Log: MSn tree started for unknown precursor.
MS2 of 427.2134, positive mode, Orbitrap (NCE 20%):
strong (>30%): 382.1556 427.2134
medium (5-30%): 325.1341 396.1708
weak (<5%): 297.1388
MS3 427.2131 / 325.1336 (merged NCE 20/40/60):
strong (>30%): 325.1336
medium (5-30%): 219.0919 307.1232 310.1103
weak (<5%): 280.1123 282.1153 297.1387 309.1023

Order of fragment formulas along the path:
C26H27N4O2+, minus C4H10N2O gives C22H17N2O+
What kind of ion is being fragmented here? [M+H]+
Which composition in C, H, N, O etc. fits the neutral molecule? C26H26N4O2
How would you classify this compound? Indoles and derivatives / Indolecarboxylic acids and derivatives
Give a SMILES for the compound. CNC(=O)c1ccc2c(C(=Nc3cccc(CN(C)C)c3)c3ccccc3)c(O)[nH]c2c1
Title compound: MEK inhibitor
